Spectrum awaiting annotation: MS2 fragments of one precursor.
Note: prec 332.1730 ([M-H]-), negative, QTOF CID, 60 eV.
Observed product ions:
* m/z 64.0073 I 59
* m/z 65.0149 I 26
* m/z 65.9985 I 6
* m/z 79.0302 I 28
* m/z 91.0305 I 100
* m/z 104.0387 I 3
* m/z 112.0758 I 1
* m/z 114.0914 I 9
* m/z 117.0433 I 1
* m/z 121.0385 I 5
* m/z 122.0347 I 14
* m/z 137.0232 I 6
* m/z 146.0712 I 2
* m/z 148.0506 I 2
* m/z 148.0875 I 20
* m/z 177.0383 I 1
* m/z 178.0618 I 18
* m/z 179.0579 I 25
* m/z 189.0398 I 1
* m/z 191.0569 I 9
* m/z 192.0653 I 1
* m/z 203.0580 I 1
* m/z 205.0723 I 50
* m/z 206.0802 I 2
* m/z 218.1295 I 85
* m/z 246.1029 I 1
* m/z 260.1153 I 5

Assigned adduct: [M-H]-. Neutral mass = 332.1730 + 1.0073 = 333.1803 Da.
Candidates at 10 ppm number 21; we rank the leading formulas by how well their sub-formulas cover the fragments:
C16H23N5O3 +0.6 ppm, 99%
C14H22F3N5O +7.9 ppm, 99%
C11H24ClN9O +3.1 ppm, 98%
C10H24N9O2P +3.7 ppm, 97%
C14H20FN9 -6.9 ppm, 74%
Fragment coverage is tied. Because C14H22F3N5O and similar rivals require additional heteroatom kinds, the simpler C16H23N5O3 is chosen (+0.6 ppm; RDBE 8).
Peak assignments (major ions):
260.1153 C12H14N5O2-, loss of C4H8O
205.0723 C9H9N4O2-, loss of C7H13NO
191.0569 C8H7N4O2-, loss of C8H15NO
179.0579 C7H7N4O2-, loss of C9H15NO
178.0618 C8H8N3O2-, loss of C8H14N2O
148.0875 C8H10N3-, loss of C8H12N2O3
122.0347 C5H4N3O-, loss of C11H18N2O2
114.0914 C6H12NO-, loss of C10H10N4O2
91.0305 C5H3N2-, loss of C11H19N3O3
The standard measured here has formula C16H23N5O3 and structure CC(C)C(=O)N1CCC(Nc2c(C#N)c(=O)n(C)c(=O)n2C)CC1.
